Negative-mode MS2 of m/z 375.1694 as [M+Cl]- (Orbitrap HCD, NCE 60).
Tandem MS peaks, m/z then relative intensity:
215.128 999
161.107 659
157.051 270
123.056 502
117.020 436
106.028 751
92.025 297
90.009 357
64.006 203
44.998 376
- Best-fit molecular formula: C18H24N6O
- Structural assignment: CCCC(CCC)C(=O)Nc1c(C#N)cnn1-c1nc(C)cc(C)n1
